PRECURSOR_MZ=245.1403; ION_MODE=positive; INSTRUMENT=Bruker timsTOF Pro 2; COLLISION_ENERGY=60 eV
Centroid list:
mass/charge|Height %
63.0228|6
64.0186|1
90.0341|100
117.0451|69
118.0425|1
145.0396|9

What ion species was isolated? [M+H]+. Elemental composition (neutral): C13H16N4O. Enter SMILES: C1CNCC(C)N1C(=O)c1ccc2[nH]ncc2c1. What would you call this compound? 5-(2-methylpiperazine-1-carbonyl)-1H-indazole.
